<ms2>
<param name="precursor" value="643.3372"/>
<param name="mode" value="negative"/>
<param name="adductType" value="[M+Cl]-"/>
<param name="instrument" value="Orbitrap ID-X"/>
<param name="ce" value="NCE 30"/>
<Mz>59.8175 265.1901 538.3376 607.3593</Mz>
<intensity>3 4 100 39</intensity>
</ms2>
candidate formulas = C24H54ClFN6O8 (+0.4 ppm), C33H48N6O5 (-1.3 ppm), C39H51F3S (+2.4 ppm), C35H50FN4O2P (+3.7 ppm); 141 CHNOPSFCl formulas within 5 ppm
formula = C33H48N6O5
fragments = 607.3593 C33H47N6O5-; 538.3376 C30H44N5O4-
neutral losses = ClH (hydrogen chloride) to 607.3593
rdbe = 13
smiles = C1CC(CN)CCN1C(=O)c1cccc(CNC(=O)C(NC(=O)C(CC2CCCCC2)NC(=O)c2ccno2)C(C)CC)c1
